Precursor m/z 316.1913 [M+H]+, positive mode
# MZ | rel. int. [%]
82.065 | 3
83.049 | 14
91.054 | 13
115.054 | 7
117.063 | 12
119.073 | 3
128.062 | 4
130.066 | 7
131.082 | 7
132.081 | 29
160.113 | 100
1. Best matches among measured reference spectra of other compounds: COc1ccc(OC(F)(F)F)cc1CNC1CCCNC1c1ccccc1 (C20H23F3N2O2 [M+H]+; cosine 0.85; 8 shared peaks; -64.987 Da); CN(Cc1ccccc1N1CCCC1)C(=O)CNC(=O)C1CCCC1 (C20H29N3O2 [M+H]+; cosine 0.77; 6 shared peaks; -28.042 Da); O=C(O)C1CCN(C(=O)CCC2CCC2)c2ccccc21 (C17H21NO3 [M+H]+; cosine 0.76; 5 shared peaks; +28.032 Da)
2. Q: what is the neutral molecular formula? C19H25NO3
3. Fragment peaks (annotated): 160.113 C11H14N+, 132.081 C9H10N+, 83.049 C5H7O+
4. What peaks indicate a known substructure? 91.054 = benzyl/tropylium
5. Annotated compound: ethyl 2-benzyl-1-(2-methylcyclopropanecarbonyl)pyrrolidine-2-carboxylate
6. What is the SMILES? CCOC(=O)C1(Cc2ccccc2)CCCN1C(=O)C1CC1C
7. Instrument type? Bruker timsTOF Pro 2
8. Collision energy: 60 eV
9. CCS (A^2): 170.6
